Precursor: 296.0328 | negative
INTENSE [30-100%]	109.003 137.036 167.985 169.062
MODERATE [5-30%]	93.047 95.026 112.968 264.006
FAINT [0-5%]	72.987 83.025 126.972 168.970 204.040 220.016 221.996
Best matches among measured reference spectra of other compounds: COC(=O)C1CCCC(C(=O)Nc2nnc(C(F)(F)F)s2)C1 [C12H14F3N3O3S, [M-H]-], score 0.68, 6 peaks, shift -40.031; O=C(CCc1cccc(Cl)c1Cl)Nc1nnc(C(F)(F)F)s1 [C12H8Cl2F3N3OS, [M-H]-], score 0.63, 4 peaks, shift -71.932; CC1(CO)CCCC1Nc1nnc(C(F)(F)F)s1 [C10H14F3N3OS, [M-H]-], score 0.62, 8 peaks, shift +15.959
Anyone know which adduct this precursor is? [M-H]-
Which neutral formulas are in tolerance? C9H10F3N3O3S (+2.0 ppm), C8H9F2N3O7 (-2.6 ppm), C14H8ClN5O (-5.6 ppm), C9H5F2N7O3 (-7.1 ppm), C7H14ClF2NO7 (-8.8 ppm); 57 CHNOPSFCl formulas within 10 ppm
Which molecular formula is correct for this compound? C9H10F3N3O3S
What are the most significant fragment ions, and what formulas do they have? 264.006 C8H5F3N3O2S-, 221.996 C6H3F3N3OS-, 167.985 C3HF3N3S-
Which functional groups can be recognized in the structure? ester, amide, methoxy, trifluoromethyl
Best-matching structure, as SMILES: COC(=O)CCCC(=O)Nc1nnc(C(F)(F)F)s1
MS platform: Bruker timsTOF Pro 2
Which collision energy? 40 eV
CCS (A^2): 160.8
